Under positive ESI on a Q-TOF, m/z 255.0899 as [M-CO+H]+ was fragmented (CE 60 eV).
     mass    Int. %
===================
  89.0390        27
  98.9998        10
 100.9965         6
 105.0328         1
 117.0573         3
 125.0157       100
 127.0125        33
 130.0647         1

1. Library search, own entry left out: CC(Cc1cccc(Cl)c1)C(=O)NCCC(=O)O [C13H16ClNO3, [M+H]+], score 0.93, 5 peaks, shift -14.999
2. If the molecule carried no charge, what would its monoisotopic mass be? 282.0771
3. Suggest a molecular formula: C13H15ClN2O3
4. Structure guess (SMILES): COC(=O)CN1CCNC(=O)C1c1ccccc1Cl
